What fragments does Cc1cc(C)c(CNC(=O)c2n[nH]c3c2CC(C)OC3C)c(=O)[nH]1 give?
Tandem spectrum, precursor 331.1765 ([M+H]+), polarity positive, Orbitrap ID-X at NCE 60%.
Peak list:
80.0491[2] | 91.0538[2] | 93.0568[9] | 108.0803[30] | 124.0752[5] | 136.0752[100]
